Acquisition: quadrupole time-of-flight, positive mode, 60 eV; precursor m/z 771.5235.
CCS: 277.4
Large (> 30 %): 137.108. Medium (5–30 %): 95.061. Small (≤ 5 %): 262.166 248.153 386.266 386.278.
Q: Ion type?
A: [2M+H]+
Q: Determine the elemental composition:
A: C20H31N7O
Q: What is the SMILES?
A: CNC(=O)c1nc(C)c(C)c(N2CCC(NCc3cn(C(C)C)nc3C)C2)n1
